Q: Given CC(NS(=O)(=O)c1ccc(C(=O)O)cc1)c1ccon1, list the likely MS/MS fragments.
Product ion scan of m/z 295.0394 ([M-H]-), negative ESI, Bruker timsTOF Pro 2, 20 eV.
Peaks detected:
68.013 : 5, 139.994 : 15, 141.001 : 13, 156.012 : 7, 175.018 : 3, 180.012 : 5, 182.028 : 29, 209.039 : 6, 226.018 : 7, 251.049 : 100, 253.028 : 3, 295.039 : 31
CCS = 175.2
